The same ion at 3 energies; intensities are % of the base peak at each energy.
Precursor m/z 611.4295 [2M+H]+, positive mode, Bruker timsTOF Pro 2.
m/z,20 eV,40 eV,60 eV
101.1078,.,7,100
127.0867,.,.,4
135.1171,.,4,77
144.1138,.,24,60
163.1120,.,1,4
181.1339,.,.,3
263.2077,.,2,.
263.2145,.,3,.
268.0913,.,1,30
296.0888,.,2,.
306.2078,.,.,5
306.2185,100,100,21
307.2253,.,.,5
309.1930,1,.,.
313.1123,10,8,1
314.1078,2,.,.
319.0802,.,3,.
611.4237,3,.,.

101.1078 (C5H13N2+) becomes the base peak at high energy, while 306.2185 (C17H28N3O2+) holds that role at low energy.
fragments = 306.2185 C17H28N3O2+, 144.1138 C6H14N3O+, 135.1171 C10H15+, 101.1078 C5H13N2+
formula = C17H27N3O2
smiles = C12CC3CC(C1)C(C(=O)N1CCCN(C(N)=O)CC1)C(C3)C2
name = 4-(adamantane-2-carbonyl)-1,4-diazepane-1-carboxamide
